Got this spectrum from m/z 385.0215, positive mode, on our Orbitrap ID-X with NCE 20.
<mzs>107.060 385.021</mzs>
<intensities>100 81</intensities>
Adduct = [M+H]+
Neutral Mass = 384.0143
Formula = C15H17BrN2O3S
Fragments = 107.060 C6H7N2+
Smiles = CCCOc1cc(S(=O)(=O)NCc2ccncc2)ccc1Br
